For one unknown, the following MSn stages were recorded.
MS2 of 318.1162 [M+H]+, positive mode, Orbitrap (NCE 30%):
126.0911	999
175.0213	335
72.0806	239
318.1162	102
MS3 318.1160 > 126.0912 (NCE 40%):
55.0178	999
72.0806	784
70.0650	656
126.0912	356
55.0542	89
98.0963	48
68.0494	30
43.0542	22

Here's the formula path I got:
C17H20NO3S+ -(C10H8O2S)-> C7H12NO+
{"formula": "C17H19NO3S", "smiles": "O=C(CCS(=O)(=O)c1ccc2ccccc2c1)N1CCCC1"}
